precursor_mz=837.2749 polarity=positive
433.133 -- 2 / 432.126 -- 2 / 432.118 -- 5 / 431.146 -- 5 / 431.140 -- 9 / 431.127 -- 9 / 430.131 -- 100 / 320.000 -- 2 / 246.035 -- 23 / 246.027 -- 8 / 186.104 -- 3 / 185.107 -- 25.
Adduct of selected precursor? [2M+Na]+
Formula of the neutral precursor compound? C21H21N5O2S
Assign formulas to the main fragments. 185.107 C12H13N2+
SMILES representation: Cc1nn(-c2ccccc2)c(C)c1CN(C)C(=O)Cn1cnc2sccc2c1=O
Instrument: Bruker timsTOF Pro 2
CE: 60 eV
CCS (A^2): 257.5
